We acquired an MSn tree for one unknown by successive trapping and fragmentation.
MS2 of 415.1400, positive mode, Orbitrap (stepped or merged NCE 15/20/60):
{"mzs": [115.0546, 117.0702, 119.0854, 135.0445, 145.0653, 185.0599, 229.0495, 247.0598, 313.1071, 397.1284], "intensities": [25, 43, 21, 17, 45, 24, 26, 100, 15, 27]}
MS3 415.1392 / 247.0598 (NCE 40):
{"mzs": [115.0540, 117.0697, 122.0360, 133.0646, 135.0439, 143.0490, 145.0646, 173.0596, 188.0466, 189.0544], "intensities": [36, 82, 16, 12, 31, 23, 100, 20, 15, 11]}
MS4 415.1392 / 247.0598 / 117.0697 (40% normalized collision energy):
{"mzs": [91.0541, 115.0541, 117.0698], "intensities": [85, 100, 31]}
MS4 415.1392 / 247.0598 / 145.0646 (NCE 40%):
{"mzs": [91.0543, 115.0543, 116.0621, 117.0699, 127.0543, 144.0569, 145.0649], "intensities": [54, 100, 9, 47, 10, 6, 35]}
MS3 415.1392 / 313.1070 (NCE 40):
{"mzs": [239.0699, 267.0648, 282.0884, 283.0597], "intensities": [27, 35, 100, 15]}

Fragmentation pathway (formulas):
C22H23O8+, minus C9H12O3 gives C13H11O5+, minus C3H2O4 gives C10H9O+
C22H23O8+, minus C4H6O3 gives C18H17O5+
adduct: [M+H]+
formula: C22H22O8
class: Lignans, neolignans and related compounds > Lignan lactones > Podophyllotoxins
np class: Shikimates and Phenylpropanoids; Lignans; Arylnaphthalene and aryltetralin lignans
smiles: COc1cc(C2c3cc4c(cc3C(O)C3COC(=O)C23)OCO4)cc(OC)c1OC
name: podophyllotoxin
main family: Berberidaceae
